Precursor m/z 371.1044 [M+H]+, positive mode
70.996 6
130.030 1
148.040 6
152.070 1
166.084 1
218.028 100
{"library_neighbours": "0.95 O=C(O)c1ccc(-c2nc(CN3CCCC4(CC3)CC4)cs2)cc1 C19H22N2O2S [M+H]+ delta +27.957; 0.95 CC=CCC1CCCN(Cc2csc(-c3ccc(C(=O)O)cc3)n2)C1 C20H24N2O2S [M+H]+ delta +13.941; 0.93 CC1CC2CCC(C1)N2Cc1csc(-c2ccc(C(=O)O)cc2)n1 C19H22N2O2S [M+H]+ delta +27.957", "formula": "C17H17F3N2O2S", "smiles": "O=C(O)c1ccc(-c2nc(CN3CCC(C(F)(F)F)CC3)cs2)cc1", "instrument": "Bruker timsTOF Pro 2", "collision_energy": "40 eV", "ccs": "187.0"}
